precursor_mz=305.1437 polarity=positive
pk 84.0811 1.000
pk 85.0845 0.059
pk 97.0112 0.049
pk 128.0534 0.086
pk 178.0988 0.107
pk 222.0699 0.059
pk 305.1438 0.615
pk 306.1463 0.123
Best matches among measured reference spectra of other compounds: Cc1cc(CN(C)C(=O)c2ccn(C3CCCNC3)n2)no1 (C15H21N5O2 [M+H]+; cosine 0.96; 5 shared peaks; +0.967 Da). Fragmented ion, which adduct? [M+H]+. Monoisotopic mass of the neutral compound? 304.1358. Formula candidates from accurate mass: C7H22ClFN8S (+1.2 ppm), C15H20N4OS (+2.1 ppm), C9H23Cl2FN6 (+6.2 ppm), C12H24N4OS2 (-9.0 ppm); 32 CHNOPSFCl formulas within 10 ppm. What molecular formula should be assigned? C15H20N4OS. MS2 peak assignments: 222.0699 C10H12N3OS+, 178.0988 C9H12N3O+, 128.0534 C6H10NS+, 97.0112 C5H5S+, 84.0811 C5H10N+. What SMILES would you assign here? s1ccc(CN(C)C(=O)c2ccn(C3CCCNC3)n2)c1. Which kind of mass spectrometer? Bruker timsTOF Pro 2. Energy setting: 20 eV. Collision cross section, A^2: 172.1.
